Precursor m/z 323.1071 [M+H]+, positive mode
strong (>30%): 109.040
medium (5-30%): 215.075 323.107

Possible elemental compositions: C15H16ClFN4O (+0.5 ppm), C14H23ClO4S (-2.3 ppm), C13H12F2N6O2 (+2.6 ppm), C8H13ClF2N10 (+5.3 ppm); 72 CHNOPSFCl formulas within 10 ppm. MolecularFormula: C15H16ClFN4O. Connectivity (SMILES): O=C(Cc1ncc[nH]1)NC1CCN(c2ccc(F)c(Cl)c2)C1. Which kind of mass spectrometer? Bruker timsTOF Pro 2. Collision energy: 20 eV. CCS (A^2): 176.4.
